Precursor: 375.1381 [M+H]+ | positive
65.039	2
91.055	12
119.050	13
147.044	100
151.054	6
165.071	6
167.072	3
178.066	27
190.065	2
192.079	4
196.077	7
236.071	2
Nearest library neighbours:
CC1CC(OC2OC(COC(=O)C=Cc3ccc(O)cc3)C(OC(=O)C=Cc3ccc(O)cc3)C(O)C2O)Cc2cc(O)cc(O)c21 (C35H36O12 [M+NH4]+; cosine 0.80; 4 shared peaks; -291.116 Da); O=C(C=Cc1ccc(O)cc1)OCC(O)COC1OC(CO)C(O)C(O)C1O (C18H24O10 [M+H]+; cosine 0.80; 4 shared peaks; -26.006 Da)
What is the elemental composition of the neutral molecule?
C19H22N2O4S
Label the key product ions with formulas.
178.066 C13H8N+, 147.044 C9H7O2+, 119.050 C8H7O+
Index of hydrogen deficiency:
10
Annotated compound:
N-[3-(tert-butylsulfamoyl)phenyl]-2,3-dihydro-1-benzofuran-5-carboxamide
Assigned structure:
CC(C)(C)NS(=O)(=O)c1cccc(NC(=O)c2ccc3c(c2)CCO3)c1
Which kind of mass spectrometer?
Bruker timsTOF Pro 2
Energy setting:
60 eV
CCS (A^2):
213.6
